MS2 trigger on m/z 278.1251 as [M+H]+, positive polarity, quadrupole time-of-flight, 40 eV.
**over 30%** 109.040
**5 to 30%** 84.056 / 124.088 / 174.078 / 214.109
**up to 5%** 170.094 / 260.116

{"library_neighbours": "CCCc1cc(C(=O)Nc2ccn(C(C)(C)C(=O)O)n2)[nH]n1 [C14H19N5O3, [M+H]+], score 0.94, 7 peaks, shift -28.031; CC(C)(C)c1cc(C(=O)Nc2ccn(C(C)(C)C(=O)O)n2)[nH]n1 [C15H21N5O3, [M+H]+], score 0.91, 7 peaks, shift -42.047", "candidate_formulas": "C12H15N5O3 (+1.2 ppm), C7H18F3N5OS (-2.1 ppm), C11H20ClN3O3 (-5.4 ppm), C12H15F4N3 (-8.6 ppm); 15 CHNOPSFCl formulas within 10 ppm", "formula": "C12H15N5O3", "smiles": "n1c(NC(=O)c2cc(C)[nH]n2)ccn1C(C)(C)C(=O)O"}
